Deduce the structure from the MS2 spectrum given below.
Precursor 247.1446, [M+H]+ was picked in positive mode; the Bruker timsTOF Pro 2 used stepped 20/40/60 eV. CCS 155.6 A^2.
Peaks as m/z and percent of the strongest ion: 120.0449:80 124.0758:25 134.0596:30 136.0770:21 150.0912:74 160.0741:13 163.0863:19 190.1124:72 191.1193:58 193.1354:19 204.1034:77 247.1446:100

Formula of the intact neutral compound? C14H18N2O2. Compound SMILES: CCc1c(C(C)NCC(N)=O)oc2ccccc12.
